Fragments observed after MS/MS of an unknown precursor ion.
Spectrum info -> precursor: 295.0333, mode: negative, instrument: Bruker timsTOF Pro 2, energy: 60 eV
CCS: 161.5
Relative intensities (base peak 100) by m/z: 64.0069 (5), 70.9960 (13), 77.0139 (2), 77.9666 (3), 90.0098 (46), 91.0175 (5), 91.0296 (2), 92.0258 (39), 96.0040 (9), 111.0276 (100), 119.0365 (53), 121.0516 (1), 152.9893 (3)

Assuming [M-H]-, subtracting the adduct gives 295.0333 + 1.0073 = 296.0406 Da for the neutral.
Formula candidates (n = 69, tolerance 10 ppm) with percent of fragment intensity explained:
C11H12N4O2S2 +1.4 ppm, 100%
C7H8F3N6O2P +2.5 ppm, 100%
C8H13FN4O3S2 -2.5 ppm, 100%
C9H17N2O3PS2 -4.2 ppm, 100%
C10H17ClN2O2S2 -4.8 ppm, 100%
Rather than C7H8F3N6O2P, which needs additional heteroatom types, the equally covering C11H12N4O2S2 is selected (+1.4 ppm, RDBE 8).
Subformula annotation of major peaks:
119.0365 C5H3N4-, loss of C6H8O2S2
111.0276 C6H7S-, loss of C5H4N4O2S
96.0040 C5H4S-, loss of C6H7N4O2S
92.0258 C4H2N3-, loss of C7H9NO2S2
90.0098 C4N3-, loss of C7H11NO2S2
Formula C11H12N4O2S2 - structure Cc1cc(S(=O)(=O)Nc2c(C#N)cnn2C)sc1C.
